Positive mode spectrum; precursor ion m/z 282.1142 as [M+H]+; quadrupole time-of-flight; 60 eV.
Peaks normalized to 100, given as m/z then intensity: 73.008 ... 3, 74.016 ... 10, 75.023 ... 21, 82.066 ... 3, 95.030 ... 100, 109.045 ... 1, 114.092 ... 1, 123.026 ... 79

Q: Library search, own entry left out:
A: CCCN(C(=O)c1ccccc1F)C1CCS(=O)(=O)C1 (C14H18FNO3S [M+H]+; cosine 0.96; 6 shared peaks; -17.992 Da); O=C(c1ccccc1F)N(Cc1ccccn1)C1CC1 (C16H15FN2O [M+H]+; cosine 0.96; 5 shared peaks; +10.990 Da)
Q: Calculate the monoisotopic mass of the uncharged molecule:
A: 281.1063
Q: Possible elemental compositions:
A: C14H16FNO4 (+2.1 ppm), C10H21ClN3O2P (+3.3 ppm), C17H15NO3 (+6.2 ppm), C9H19N3O5S (+8.5 ppm); 26 CHNOPSFCl formulas within 10 ppm
Q: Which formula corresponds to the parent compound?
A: C14H16FNO4
Q: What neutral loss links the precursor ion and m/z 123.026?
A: C7H13NO3
Q: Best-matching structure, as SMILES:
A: C(OC)C1(C(=O)O)CCCN1C(=O)c1ccccc1F
